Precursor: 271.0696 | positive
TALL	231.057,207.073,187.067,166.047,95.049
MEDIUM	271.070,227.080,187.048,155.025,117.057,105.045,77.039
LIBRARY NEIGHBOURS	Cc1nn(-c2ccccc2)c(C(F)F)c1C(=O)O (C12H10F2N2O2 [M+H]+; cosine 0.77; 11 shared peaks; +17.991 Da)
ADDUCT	[M+H]+
NEUTRAL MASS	270.0616
FORMULA	C12H9F3N2O2
DIAGNOSTIC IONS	77.039 = phenyl
SMILES	Cc1nn(-c2ccccc2)c(C(F)(F)F)c1C(=O)O
NAME	3-methyl-1-phenyl-5-(trifluoromethyl)-1H-pyrazole-4-carboxylic acid
INSTRUMENT	Orbitrap ID-X
COLLISION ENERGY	NCE 45%
